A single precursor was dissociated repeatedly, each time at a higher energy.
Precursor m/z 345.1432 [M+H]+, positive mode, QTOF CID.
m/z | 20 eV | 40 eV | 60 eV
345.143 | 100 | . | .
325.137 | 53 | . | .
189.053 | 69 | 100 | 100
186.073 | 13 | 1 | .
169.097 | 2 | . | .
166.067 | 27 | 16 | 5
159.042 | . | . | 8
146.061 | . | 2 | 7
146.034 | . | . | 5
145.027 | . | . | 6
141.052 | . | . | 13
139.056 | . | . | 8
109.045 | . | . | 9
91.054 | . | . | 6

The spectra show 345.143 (C16H20F3N2O3+) as the strongest signal at low energy, with 189.053 (C9H8F3O+) taking its place at high energy.
fragments	325.137 C16H19F2N2O3+; 189.053 C9H8F3O+; 141.052 C8H7F2+
formula	C16H19F3N2O3
smiles	COc1ccc(CNC(=O)NC2CC3CCC2O3)c(C(F)(F)F)c1
